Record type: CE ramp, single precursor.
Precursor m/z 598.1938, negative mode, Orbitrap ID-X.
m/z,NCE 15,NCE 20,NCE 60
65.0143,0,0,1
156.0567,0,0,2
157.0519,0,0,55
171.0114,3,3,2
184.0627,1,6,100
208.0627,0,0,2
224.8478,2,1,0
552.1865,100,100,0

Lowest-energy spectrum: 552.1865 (C26H22F4N9O-) on top. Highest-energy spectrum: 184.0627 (C9H6N5-) on top.
Adduct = [M+HCOO]-
Formula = C26H23F4N9O
Class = Organoheterocyclic compounds > Pyridines and derivatives > Pyridinecarboxylic acids and derivatives
Name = Itacitinib
Smiles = N#CCC1(n2cc(-c3ncnc4[nH]ccc34)cn2)CN(C2CCN(C(=O)c3ccnc(C(F)(F)F)c3F)CC2)C1
